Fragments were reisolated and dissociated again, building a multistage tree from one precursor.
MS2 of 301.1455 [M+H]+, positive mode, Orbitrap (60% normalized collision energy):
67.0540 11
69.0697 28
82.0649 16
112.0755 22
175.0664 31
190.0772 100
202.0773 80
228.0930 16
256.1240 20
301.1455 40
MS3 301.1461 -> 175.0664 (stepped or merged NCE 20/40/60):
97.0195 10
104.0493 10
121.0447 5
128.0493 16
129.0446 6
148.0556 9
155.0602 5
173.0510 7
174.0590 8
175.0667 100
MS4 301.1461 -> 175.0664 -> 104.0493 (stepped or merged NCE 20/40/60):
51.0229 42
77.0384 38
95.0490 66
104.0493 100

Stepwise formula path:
C16H18FN4O+ -(C6H10N2O)-> C10H8FN2+
formula	C16H17FN4O
smiles	O=C(Nc1ncnc(-c2ccccc2)c1F)C1CCNCC1
name	N-(5-Fluoro-6-phenylpyrimidin-4-yl)piperidine-4-carboxamide
